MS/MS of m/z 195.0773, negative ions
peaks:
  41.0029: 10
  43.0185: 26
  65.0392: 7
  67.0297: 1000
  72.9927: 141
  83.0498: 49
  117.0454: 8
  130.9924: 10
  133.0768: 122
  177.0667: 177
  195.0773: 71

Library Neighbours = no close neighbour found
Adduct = [M-H]-
Neutral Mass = 196.0848
Formula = C9H12N2O3
Fragments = 177.0667 C9H9N2O2-; 133.0768 C8H9N2-; 83.0498 C5H7O-; 72.9927 C2HO3-; 67.0297 C3H3N2-
Smiles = O=C(O)C1CCC(Cn2ccnc2)O1
Instrument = Orbitrap ID-X
Collision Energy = NCE 30%
